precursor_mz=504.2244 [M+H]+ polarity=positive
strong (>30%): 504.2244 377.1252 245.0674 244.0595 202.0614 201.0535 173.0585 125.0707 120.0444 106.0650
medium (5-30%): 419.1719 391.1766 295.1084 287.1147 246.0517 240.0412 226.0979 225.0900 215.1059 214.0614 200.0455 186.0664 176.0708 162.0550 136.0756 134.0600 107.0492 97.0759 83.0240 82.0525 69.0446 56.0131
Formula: C27H29N5O5. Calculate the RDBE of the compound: 16. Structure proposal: CCCn1c(=O)c2[nH]c(-c3ccc(OCC(=O)Nc4ccc(C(C)=O)cc4)cc3)nc2n(CCC)c1=O. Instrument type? Orbitrap ID-X, MSn scans merged into one pseudo-MS2. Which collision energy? merged NCE 20/40/45/60.
